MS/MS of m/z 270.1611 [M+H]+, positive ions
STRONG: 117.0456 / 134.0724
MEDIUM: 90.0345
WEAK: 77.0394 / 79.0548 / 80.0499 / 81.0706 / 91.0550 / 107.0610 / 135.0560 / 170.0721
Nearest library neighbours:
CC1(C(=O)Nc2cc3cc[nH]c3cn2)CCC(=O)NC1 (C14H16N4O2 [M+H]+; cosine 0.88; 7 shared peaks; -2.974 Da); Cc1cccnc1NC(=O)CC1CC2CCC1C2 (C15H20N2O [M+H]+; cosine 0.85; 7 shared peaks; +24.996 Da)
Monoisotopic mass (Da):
269.1528
Candidate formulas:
C8H21ClFN7 (+2.7 ppm), C16H19N3O (+3.8 ppm), C11H19F4N3 (+8.6 ppm), C9H16FN9 (+9.5 ppm); 12 CHNOPSFCl formulas within 10 ppm
Elemental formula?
C16H19N3O
What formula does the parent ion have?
C16H20N3O+
Label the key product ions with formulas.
134.0724 C7H8N3+; 117.0456 C7H5N2+; 81.0706 C6H9+; 79.0548 C6H7+
Substructures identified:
amide, pyridine
Deduced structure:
[nH]1ccc2ccnc(NC(=O)C3CCC4CC4CC3)c12
Instrument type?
Bruker timsTOF Pro 2
CE:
60 eV
CCS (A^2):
169.0
